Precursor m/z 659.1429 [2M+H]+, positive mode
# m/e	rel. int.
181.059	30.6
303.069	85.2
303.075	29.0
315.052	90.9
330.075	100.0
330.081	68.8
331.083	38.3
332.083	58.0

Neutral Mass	329.0680
Formula	C15H12ClN5O2
Precursor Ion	C30H25Cl2N10O4+
Rdbe	12
Instrument	Bruker timsTOF Pro 2
Collision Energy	stepped 20/40/60 eV
Ccs	240.3
